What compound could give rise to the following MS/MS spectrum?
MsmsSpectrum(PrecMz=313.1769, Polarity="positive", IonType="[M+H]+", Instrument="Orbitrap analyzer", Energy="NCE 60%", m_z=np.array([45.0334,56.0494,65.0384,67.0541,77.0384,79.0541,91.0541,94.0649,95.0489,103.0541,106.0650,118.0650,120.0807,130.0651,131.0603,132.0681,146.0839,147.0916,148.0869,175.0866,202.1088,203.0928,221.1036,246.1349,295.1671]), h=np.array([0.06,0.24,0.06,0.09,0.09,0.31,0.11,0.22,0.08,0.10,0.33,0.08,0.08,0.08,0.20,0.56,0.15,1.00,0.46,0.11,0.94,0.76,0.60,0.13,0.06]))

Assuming [M+H]+, what neutral mass results? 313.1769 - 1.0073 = 312.1696 Da.
Candidate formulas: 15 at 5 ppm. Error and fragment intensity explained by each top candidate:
C16H28N2S2 +0.7 ppm, 51%
C16H20N6O -0.8 ppm, 91%
C15H24N2O5 +3.5 ppm, 51%
C13H21FN6O2 -4.4 ppm, 73%
Formula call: C16H20N6O | -0.8 ppm | RDBE 10
Candidate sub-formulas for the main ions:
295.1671 C16H19N6+, loss of water (H2O)
246.1349 C12H16N5O+, loss of C4H5N
203.0928 C10H11N4O+, loss of C6H10N2
202.1088 C10H12N5+, loss of C6H9NO
94.0649 C6H8N+, loss of C10H13N5O
79.0541 C6H7+, loss of C10H14N6O
77.0384 C6H5+, loss of C10H16N6O
65.0384 C5H5+, loss of C11H16N6O
56.0494 C3H6N+, loss of C13H15N5O
Conclusion: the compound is Cc1nn(C)c(C)c1-c1cc(C(=O)NCCn2cccc2)[nH]n1, formula C16H20N6O.
